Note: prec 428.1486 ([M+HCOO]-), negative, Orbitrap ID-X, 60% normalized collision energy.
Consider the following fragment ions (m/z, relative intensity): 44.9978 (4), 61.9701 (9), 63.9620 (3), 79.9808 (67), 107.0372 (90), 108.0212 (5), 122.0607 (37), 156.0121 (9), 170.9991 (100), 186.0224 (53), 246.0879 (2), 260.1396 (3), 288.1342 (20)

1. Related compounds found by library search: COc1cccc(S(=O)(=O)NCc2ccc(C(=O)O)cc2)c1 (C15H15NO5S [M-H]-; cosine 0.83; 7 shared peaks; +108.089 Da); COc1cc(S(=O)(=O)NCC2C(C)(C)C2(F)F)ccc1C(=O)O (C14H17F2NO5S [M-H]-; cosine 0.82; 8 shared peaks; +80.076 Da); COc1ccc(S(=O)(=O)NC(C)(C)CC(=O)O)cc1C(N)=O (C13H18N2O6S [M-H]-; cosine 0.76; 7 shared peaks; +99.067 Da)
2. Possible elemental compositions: C11H26N7O4PS (-0.2 ppm), C18H18FN7O2 (-0.5 ppm), C12H26ClN7O3S (-0.6 ppm), C17H25N3O5S (-2.9 ppm); 50 CHNOPSFCl formulas within 5 ppm
3. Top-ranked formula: C17H25N3O5S
4. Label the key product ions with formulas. 170.9991 C6H5NO3S-; 107.0372 C6H5NO-; 79.9808 H2NO2S-
5. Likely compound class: Benzenoids > Benzene and substituted derivatives > Benzenesulfonamides
6. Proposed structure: C=CCN1CCCC1CNC(=O)c1cc(S(N)(=O)=O)cc(OC)c1OC
7. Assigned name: Veralipride
